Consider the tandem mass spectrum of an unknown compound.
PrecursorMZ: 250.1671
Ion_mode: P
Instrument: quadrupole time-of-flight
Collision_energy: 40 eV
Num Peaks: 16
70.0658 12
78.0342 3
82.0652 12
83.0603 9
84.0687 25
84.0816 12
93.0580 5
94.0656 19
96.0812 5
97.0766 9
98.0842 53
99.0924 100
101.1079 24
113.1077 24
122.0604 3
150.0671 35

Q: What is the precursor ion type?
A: [M+H]+
Q: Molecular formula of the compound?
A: C12H19N5O
Q: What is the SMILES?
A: CC1CN(C(=O)Cn2cc(C3CC3)nn2)CCN1
